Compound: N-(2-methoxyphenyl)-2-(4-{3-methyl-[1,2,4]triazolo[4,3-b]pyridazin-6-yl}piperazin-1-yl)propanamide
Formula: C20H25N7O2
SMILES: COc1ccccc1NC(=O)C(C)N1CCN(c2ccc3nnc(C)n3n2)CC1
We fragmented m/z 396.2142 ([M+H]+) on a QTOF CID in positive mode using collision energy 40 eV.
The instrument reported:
396.2153 : 38 C20H26N7O2+
313.1658 : 9
245.1511 : 100 C12H17N6+
218.1289 : 8 C12H16N3O+
216.1127 : 11
204.1252 : 12 C10H14N5+
202.1091 : 23 C10H12N5+
178.1091 : 8 C8H12N5+
177.1002 : 9
176.0937 : 15 C8H10N5+
162.0780 : 7 C7H8N5+
136.0875 : 13 C7H10N3+
135.0672 : 17 C6H7N4+
111.0927 : 15 C6H11N2+
99.0925 : 5 C5H11N2+
84.0680 : 7 C4H8N2+
CCS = 190.1
